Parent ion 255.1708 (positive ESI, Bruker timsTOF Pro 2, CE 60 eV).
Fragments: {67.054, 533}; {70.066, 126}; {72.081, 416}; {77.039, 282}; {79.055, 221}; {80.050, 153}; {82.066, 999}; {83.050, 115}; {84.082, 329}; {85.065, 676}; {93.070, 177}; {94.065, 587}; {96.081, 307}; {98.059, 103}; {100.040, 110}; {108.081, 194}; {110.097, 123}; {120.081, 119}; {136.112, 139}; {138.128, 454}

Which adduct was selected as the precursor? [M+H]+. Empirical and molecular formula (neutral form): C13H22N2O3. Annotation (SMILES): CNC(=O)CC(=O)N1CC(C)(C)OC2CCCC21. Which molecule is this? 3-[(4aR,7aR)-2,2-dimethyl-octahydrocyclopenta[b][1,4]oxazin-4-yl]-N-methyl-3-oxopropanamide.
